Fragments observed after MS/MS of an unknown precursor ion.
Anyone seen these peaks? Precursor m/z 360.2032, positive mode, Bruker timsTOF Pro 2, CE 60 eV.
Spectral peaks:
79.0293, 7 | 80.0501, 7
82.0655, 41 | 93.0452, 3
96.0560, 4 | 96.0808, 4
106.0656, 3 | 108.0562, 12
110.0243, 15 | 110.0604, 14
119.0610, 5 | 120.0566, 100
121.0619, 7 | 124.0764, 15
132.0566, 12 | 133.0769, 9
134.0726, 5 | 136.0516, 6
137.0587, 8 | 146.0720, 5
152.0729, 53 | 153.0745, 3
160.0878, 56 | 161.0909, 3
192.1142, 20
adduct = [M+H]+
neutral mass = 359.1957
precursor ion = C18H26N5O3+
fragments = 192.1142 C10H14N3O+, 160.0878 C9H10N3+, 152.0729 C8H10NO2+, 120.0566 C6H6N3+, 82.0655 C5H8N+
formula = C18H25N5O3
rdbe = 9
groups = amide, methoxy, pyrrolidine, pyrimidine
smiles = COC1CC(CNC(=O)c2nc(C(C)C)oc2C)N(c2ccncn2)C1
